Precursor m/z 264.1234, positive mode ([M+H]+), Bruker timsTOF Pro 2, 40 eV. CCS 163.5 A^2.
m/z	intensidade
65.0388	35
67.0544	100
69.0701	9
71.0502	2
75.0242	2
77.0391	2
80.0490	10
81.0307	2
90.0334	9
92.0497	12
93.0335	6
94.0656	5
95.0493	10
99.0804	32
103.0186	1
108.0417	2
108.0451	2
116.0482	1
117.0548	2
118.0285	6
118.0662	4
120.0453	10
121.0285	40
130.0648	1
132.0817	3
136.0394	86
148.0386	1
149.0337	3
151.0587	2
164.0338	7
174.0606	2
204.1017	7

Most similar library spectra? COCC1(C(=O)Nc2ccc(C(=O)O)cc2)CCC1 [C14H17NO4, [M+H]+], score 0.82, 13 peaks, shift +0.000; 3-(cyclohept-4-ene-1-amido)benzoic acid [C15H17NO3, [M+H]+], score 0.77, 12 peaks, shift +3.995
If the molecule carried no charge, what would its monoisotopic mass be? 263.1158
What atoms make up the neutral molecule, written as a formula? C14H17NO4
Formula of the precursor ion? C14H18NO4+
Fragment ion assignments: 136.0394 C7H6NO2+, 121.0285 C7H5O2+, 99.0804 C6H11O+, 67.0544 C5H7+, 65.0388 C5H5+
If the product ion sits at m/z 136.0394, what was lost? C7H12O2
Any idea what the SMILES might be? COCC1(C(=O)Nc2cccc(C(=O)O)c2)CCC1
